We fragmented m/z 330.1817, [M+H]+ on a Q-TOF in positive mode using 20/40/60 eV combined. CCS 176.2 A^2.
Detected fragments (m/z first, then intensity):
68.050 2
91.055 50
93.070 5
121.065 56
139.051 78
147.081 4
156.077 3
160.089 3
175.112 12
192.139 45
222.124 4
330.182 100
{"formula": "C18H23N3O3", "smiles": "COc1ccccc1CC1CCCN1C(=O)CCc1nc(C)no1"}
